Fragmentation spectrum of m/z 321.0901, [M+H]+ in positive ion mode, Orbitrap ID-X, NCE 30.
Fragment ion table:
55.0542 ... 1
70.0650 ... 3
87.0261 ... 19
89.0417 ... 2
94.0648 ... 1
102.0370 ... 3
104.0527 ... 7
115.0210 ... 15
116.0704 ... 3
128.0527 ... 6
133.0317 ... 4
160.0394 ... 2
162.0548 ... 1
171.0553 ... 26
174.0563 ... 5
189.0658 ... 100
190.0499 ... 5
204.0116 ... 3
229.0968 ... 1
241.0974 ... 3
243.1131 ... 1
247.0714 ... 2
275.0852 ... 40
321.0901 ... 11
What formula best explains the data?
C15H16N2O4S
What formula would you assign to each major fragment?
275.0852 C14H15N2O2S+, 189.0658 C10H9N2O2+, 171.0553 C10H7N2O+, 115.0210 C5H7OS+, 87.0261 C4H7S+
Contained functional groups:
carboxylic acid, imide, secondary amine, thioether, benzene ring
Elucidated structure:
c1cccc2c1C(=O)N(CC1NC(C(=O)O)C(C)(C)S1)C2=O
